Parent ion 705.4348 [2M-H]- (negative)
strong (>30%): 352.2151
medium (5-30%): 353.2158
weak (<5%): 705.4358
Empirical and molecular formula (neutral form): C20H27N5O. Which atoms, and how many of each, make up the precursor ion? C40H53N10O2-. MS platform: Bruker timsTOF Pro 2. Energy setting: 20 eV. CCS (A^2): 271.5.
